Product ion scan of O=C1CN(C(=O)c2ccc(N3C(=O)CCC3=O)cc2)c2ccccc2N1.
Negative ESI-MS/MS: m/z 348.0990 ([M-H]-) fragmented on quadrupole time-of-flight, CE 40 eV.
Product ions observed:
117.0465  45 C7H5N2-
118.0428  5
132.0330  94 C7H4N2O-
133.0405  3 C7H5N2O-
145.0412  100 C8H5N2O-
174.0571  9 C10H8NO2-
348.0981  4 C19H14N3O4-
CCS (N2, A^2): 189.3
